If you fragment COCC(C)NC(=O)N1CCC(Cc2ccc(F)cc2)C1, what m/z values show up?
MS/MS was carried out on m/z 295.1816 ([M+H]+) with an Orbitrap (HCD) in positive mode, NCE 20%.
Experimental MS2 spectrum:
109.045 , 14
163.092 , 53
180.118 , 13
206.097 , 100
263.155 , 41
295.180 , 81
